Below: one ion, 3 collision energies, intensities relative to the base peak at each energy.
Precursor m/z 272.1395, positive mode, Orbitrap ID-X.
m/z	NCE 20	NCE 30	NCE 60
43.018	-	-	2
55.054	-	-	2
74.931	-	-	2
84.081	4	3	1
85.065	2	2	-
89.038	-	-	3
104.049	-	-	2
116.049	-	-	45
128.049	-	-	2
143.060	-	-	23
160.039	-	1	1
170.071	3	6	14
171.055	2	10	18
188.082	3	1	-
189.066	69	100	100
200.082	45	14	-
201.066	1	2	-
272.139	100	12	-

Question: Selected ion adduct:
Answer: [M+H]+
Question: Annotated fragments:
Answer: 200.082 C11H10N3O+, 171.055 C10H7N2O+, 170.071 C10H8N3+, 143.060 C9H7N2+
Question: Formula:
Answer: C15H17N3O2
Question: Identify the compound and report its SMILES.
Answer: CC1(CNC(=O)c2cnc(-c3ccccc3)[nH]2)COC1
